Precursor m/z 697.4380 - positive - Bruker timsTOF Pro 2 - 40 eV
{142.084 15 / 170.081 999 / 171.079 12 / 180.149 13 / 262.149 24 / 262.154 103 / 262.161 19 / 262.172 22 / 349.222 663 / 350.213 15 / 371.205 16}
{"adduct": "[2M+H]+", "formula": "C18H28N4O3", "fragments": "349.222 C18H29N4O3+; 262.154 C14H20N3O2+; 170.081 C8H12NO3+", "smiles": "O=C(CCC(=O)N1CCOCC1)Nc1cc(CC2CCCCC2)n[nH]1", "name": "N-[3-(cyclohexylmethyl)-1H-pyrazol-5-yl]-4-(morpholin-4-yl)-4-oxobutanamide"}
